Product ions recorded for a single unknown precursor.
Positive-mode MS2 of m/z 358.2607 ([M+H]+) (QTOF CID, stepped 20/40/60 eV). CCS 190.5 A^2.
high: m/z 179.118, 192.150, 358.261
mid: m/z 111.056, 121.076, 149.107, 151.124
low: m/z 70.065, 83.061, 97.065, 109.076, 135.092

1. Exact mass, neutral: 357.2529
2. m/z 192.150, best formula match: C11H18N3+
3. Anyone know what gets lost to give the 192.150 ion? C9H14N2O
4. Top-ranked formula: C20H31N5O
5. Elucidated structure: CCn1nccc1C1CCN(CC2CCCOC2c2nccn2C)CC1
